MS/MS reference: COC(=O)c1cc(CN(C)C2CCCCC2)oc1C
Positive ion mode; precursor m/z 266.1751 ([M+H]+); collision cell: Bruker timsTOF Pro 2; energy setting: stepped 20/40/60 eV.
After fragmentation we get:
mz,intensity,formula
79.0187,2,C5H3O+
93.0342,10,C6H5O+
114.1284,8,C7H16N+
121.0291,80,C7H5O2+
153.0554,100,C8H9O3+
Ion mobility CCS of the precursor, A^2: 168.9
